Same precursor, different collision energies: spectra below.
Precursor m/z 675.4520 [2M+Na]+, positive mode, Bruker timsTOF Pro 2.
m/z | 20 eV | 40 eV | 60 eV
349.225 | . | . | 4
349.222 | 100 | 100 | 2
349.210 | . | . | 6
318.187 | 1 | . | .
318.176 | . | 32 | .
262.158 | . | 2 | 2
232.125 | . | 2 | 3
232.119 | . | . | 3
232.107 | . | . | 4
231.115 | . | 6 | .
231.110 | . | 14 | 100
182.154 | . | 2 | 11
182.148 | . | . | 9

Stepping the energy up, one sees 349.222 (C16H30N4NaO3+) lose its lead to 231.110 (C11H16N2NaO2+).
{"fragments": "349.222 C16H30N4NaO3+, 231.110 C11H16N2NaO2+, 182.154 C11H20NO+", "formula": "C16H30N4O3", "smiles": "C1CCC(CNC(C)C(=O)NC(=O)NC)(N2CCOCC2)CC1"}
